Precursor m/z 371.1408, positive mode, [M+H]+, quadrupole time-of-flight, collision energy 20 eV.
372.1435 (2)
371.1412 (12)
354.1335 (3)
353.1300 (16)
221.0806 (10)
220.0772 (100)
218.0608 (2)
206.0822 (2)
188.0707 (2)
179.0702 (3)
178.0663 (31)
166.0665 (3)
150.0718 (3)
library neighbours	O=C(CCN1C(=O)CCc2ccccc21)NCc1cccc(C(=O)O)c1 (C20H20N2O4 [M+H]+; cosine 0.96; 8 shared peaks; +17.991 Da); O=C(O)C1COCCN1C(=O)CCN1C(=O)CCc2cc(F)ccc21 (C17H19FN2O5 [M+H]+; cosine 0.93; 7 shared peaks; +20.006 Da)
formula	C20H19FN2O4
fragments	353.1300 C20H18FN2O3+, 220.0772 C12H11FNO2+, 178.0663 C10H9FNO+, 166.0665 C9H9FNO+
neutral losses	H2O (water) to 353.1300
smiles	O=C(CCN1C(=O)CCc2cc(F)ccc21)NCc1cccc(C(=O)O)c1
